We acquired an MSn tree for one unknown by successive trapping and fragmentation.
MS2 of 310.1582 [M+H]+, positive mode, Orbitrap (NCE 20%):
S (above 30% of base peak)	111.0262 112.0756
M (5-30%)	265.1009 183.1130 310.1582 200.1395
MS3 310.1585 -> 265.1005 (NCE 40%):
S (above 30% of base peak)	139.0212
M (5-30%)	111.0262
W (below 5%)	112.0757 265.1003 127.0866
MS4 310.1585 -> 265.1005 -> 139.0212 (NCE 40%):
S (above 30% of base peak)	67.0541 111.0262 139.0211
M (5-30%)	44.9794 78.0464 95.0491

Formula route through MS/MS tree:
C15H24N3O2S+ -(C2H7N)-> C13H17N2O2S+ -(C6H10N2O)-> C7H7OS+
{"formula": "C15H23N3O2S", "smiles": "Cc1ccc(CNC(=O)C2CCN(C(=O)N(C)C)CC2)s1"}
